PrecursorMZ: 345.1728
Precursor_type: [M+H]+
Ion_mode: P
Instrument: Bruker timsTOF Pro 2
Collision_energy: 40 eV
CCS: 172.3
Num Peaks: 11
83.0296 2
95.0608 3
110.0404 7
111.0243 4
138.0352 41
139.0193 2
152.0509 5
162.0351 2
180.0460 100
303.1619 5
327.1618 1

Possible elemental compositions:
C15H22F2N4O3 (-1.4 ppm), C18H21FN4O2 (+1.9 ppm), C18H30ClO2P (-4.9 ppm), C11H26FN4O5P (+8.8 ppm), C20H24O5 (+9.2 ppm); 56 CHNOPSFCl formulas within 10 ppm
Provide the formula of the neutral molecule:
C18H21FN4O2
Please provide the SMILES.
CC(=O)Nc1ccc(F)c(C(=O)N2CCC(Cc3cnn(C)c3)C2)c1
